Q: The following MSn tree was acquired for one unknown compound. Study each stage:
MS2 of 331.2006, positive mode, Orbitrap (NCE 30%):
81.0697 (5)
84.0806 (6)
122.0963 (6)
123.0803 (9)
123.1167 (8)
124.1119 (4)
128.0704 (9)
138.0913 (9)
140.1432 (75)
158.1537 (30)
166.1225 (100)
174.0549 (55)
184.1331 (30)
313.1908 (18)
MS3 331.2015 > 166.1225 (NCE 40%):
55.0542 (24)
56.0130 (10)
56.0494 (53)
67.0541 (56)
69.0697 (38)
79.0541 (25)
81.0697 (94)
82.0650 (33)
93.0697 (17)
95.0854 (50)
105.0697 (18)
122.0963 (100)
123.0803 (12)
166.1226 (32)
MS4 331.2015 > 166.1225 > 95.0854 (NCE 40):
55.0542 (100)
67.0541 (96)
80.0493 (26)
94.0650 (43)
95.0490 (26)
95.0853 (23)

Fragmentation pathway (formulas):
C19H27N2O3+ -(C9H11NO2)-> C10H16NO+ -(C3H5NO)-> C7H11+
Determine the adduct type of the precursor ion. [M+H]+
Based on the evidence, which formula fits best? C19H26N2O3
Chemical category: Indolecarboxylic acids and derivatives
Structure, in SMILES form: COc1ccc2[nH]c(C(=O)N3CCC(CC(C)(C)O)CC3)cc2c1
